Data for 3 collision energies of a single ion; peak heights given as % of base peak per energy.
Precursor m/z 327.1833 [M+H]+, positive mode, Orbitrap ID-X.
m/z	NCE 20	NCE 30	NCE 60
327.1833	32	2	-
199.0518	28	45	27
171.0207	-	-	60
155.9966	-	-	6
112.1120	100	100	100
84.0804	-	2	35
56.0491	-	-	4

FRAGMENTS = 199.0518 C10H12ClO2+, 171.0207 C8H8ClO2+, 112.1120 C7H14N+, 84.0804 C5H10N+
FORMULA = C17H27ClN2O2
SMILES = C1CCN(CC)C1CNCc1cc(Cl)c(OC)c(OCC)c1
